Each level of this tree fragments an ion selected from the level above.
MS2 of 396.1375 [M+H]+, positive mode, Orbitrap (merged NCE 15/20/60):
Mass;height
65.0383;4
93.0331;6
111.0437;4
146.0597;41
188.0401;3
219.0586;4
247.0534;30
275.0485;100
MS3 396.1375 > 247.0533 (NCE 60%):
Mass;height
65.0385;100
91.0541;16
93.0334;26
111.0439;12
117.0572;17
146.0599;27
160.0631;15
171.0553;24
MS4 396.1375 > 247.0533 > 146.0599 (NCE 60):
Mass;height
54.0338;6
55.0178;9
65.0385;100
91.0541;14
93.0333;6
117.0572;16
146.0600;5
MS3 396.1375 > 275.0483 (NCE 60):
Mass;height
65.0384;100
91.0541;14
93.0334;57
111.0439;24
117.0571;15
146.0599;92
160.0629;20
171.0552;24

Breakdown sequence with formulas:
C21H22N3O3S+ -(C9H11NO)-> C12H11N2O2S+ -(C3H3NOS)-> C9H8NO+
C21H22N3O3S+ -(C8H11N)-> C13H11N2O3S+
1. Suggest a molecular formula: C21H21N3O3S
2. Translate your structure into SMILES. COc1ccccc1-n1ccnc(SCC(=O)Nc2cc(C)ccc2C)c1=O
